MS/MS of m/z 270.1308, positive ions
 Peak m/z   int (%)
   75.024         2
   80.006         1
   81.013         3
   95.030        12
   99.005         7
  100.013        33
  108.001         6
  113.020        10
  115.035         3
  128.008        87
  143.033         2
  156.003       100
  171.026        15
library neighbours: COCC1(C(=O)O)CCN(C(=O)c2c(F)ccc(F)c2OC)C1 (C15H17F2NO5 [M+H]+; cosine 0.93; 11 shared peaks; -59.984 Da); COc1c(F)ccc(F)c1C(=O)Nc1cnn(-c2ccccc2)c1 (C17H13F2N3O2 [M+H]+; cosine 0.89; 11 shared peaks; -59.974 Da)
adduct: [M+H-H2O]+
neutral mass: 287.1333
formula: C14H19F2NO3
fragments: 171.026 C8H5F2O2+, 156.003 C7H2F2O2+, 128.008 C6H2F2O+, 113.020 C6H3F2+, 100.013 C5H2F2+
smiles: COc1c(F)ccc(F)c1C(=O)NCCC(O)C(C)C
instrument: Bruker timsTOF Pro 2
collision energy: 60 eV
ccs: 155.1
